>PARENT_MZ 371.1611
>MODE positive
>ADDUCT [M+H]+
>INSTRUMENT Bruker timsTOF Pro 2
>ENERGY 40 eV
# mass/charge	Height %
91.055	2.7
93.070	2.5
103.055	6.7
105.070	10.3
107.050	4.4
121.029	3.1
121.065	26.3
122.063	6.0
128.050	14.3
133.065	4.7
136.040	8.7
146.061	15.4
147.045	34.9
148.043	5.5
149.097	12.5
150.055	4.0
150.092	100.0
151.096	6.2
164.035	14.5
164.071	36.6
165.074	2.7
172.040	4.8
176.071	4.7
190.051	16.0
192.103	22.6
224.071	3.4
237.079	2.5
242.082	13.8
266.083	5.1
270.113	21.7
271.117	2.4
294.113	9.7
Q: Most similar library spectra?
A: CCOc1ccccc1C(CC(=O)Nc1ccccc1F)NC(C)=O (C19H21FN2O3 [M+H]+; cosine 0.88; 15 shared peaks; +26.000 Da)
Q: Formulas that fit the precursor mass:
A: C18H27O6P (-1.9 ppm), C19H27ClO5 (-2.4 ppm), C20H22N2O5 (+2.6 ppm), C20H25ClF2O2 (+7.3 ppm), C19H25F2O3P (+7.8 ppm); 85 CHNOPSFCl formulas within 10 ppm
Q: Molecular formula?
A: C20H22N2O5
Q: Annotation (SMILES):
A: CCOc1ccccc1C(CC(=O)Nc1ccc(C(=O)O)cc1)NC(C)=O
